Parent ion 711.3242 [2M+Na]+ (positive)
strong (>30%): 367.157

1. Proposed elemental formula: C18H24N4OS
2. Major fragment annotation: 367.157 C18H24N4NaOS+
3. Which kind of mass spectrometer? Bruker timsTOF Pro 2
4. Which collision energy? 60 eV
5. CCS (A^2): 267.5
